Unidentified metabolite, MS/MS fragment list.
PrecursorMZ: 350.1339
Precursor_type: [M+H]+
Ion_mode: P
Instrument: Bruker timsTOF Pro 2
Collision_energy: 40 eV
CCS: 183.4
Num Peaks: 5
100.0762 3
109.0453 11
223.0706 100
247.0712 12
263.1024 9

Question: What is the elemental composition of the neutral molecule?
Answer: C17H20FN3O2S
Question: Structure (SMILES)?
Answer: CC(=O)NC(C)(C)C(=O)Nc1nc(C)c(Cc2ccccc2F)s1
